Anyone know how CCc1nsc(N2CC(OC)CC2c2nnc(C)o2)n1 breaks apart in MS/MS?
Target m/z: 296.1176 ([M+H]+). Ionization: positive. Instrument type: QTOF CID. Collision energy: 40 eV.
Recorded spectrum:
> 30 %: 125.017 180.060 212.086
5–30 %: 98.007
≤ 5 %: 67.042 88.022 89.006 157.044
